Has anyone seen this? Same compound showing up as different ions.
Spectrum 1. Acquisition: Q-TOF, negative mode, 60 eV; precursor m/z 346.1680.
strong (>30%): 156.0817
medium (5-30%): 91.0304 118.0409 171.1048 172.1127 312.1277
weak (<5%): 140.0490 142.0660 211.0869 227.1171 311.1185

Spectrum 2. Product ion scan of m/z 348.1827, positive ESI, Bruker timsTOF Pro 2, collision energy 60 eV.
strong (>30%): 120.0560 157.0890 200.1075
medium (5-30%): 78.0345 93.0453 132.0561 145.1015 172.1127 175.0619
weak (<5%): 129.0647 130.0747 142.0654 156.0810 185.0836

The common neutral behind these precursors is 347.1753 from 346.1680 as [M-H]-, 347.1754 from 348.1827 as [M+H]+.
Q: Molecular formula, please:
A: C20H21N5O
Q: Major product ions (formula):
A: from the [M-H]- precursor, 312.1277 C19H14N5-, 172.1127 C12H14N-, 171.1048 C12H13N-, 156.0817 C11H10N-, 118.0409 C6H4N3-
Q: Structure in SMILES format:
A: CC(C)(C)c1ccc2cc(C(=O)NCc3nnc4ccccn34)[nH]c2c1
